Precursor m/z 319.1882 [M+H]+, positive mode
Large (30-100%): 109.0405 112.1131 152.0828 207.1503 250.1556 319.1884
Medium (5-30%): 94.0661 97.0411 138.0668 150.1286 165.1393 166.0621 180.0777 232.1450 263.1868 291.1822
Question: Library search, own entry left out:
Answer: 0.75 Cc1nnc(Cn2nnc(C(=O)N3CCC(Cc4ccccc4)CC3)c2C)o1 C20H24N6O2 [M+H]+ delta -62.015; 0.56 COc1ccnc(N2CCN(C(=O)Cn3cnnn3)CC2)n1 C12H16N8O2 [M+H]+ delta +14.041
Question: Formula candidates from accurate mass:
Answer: C15H22N6O2 (+1.6 ppm), C10H23ClN10 (+4.3 ppm), C13H21F3N6 (+9.3 ppm); 24 CHNOPSFCl formulas within 10 ppm
Question: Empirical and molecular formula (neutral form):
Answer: C15H22N6O2
Question: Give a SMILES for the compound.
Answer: C(=O)(c1nnn(Cc2nnc(C)o2)c1C)N1CCC(C)CC1C
Question: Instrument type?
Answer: Bruker timsTOF Pro 2
Question: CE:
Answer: 20/40/60 eV combined
Question: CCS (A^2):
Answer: 178.2
